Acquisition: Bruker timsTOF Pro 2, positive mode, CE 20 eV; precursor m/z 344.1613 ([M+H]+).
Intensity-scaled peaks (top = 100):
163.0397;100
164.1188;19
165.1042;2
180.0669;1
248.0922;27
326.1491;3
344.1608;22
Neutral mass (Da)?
343.1532
Report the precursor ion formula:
C18H22N3O4+
Fragment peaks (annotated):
248.0922 C13H14NO4+, 164.1188 C9H14N3+, 163.0397 C9H7O3+
Which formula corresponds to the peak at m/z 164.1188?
C9H14N3+
Neutral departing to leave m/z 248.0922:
C5H8N2
Which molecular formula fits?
C18H21N3O4
rdbe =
10
Detected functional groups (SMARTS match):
amide; benzene ring; pyrazole
Which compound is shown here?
N-[(2R,3S)-2-(1,3-dimethyl-1H-pyrazol-4-yl)oxolan-3-yl]-2,3-dihydro-1,4-benzodioxine-5-carboxamide
SMILES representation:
Cc1nn(C)cc1C1OCCC1NC(=O)c1cccc2c1OCCO2
